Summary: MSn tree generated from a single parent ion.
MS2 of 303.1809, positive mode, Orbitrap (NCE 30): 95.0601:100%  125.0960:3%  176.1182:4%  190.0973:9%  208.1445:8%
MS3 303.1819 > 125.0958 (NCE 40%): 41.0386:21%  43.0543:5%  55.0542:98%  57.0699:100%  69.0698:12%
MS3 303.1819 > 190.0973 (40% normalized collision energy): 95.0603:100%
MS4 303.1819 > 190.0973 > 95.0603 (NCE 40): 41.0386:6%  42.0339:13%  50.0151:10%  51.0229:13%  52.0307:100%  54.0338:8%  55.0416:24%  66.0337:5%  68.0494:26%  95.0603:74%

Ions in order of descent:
C16H23N4O2+ -(C6H11NO)-> C10H12N3O+ -(C5H5NO)-> C5H7N2+
Which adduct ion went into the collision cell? [M+H]+. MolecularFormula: C16H22N4O2. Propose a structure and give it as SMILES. COC1CC(COc2cccnc2)N(Cc2ccnn2C)C1.
